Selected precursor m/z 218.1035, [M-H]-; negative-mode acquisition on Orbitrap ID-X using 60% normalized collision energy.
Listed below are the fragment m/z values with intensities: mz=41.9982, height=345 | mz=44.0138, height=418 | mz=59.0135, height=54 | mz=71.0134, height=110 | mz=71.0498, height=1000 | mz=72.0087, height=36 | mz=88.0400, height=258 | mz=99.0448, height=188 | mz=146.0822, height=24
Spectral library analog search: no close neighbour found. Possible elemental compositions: C5H13F4N5 (+0.3 ppm), C9H17NO5 (+0.5 ppm), C10H21NS2 (-3.5 ppm). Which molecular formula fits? C9H17NO5. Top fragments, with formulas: 99.0448 C5H7O2-; 88.0400 C3H6NO2-; 72.0087 C2H2NO2-; 71.0498 C4H7O-; 71.0134 C3H3O2-; 59.0135 C2H3O2-; 44.0138 CH2NO-; 41.9982 CNO-. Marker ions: 59.0135 = acetate or sugar cross-ring ion; 41.9982 = cyanate. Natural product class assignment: Amino acids and Peptides; Small peptides; Dipeptides. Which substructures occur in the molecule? carboxylic acid; amide; alcohol. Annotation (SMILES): CC(C)(CO)C(O)C(=O)NCCC(=O)O. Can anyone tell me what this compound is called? pantothenic acid. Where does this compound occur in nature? Caenorhabditis elegans.
